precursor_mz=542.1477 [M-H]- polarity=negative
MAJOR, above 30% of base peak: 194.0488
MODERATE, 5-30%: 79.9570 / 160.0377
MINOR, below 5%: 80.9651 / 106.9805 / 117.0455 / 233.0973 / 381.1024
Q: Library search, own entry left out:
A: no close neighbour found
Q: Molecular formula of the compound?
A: C26H24F3N5O3S
Q: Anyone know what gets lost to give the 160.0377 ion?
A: C19H18N4O3S
Q: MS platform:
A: Orbitrap ID-X
Q: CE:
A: NCE 60
